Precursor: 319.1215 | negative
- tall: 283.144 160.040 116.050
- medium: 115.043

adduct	[M+Cl]-
formula	C17H20N2O2
fragments	283.144 C17H19N2O2-; 160.040 C9H6NO2-; 116.050 C8H6N-
neutral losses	ClH (hydrogen chloride) to 283.144
class	Indoles and derivatives / Indolecarboxylic acids and derivatives
smiles	CN1C2CCC1CC(OC(=O)c1c[nH]c3ccccc13)C2
name	tropisetron
instrument	Orbitrap ID-X, MSn scans merged into one pseudo-MS2
collision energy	NCE 15/20/40/60 merged
